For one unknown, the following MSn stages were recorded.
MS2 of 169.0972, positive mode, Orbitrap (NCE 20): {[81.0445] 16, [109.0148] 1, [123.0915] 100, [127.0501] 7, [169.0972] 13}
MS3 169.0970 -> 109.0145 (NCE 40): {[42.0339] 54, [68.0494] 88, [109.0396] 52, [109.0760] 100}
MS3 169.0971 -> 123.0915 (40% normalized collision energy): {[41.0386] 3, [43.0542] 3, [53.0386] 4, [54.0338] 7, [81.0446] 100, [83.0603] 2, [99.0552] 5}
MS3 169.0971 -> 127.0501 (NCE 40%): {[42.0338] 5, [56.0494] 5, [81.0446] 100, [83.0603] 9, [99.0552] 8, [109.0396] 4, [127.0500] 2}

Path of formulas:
C8H13N2O2+ -(CH2O2)-> C7H11N2+
C8H13N2O2+ -(C3H6)-> C5H7N2O2+
Which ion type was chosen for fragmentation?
[M+H]+
From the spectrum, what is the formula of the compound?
C8H12N2O2
Structure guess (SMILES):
CC(C)n1ccc(CC(=O)O)n1
